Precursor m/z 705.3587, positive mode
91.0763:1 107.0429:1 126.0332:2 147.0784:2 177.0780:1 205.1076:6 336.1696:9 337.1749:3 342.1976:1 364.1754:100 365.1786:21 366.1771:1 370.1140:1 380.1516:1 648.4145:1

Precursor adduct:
[2M+Na]+
Which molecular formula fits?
C18H23N5O2
Top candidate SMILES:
O=C(Cn1nnnc1-c1ccccc1)NCC1CCOC2(CCC2)C1
Instrument:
Bruker timsTOF Pro 2
Energy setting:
stepped 20/40/60 eV
Collision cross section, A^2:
256.1
